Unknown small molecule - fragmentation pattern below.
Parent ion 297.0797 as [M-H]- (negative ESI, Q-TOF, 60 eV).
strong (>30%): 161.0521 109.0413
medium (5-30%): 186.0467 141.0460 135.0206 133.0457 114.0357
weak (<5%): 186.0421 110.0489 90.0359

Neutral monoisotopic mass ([M-H]-): 297.0797 + 1.0073 = 298.0870 Da
43 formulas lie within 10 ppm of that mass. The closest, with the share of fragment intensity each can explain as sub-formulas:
C15H11FN4O2 +1.3 ppm, 100%
C12H12F2N4O3 -2.6 ppm, 100%
C10H12ClFN8 +4.1 ppm, 100%
Fragments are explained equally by C15H11FN4O2 and C12H12F2N4O3; identified formula C15H11FN4O2 (+1.3 ppm, RDBE 12).
Can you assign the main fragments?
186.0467 C10H5FN3-, loss of C5H5NO2
161.0521 C9H6FN2-, loss of C6H4N2O2
141.0460 C9H5N2-, loss of C6H5FN2O2
135.0206 C6H3N2O2-, loss of C9H7FN2
Interpreted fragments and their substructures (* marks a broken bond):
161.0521 *c1c[nH]nc1-c1ccccc1F
141.0460 *c1ccccc1-c1n[nH]cc1*
135.0206 *C(=O)Nc1ncccc1O
Assigned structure O=C(Nc1ncccc1O)c1c[nH]nc1-c1ccccc1F; molecular formula C15H11FN4O2.
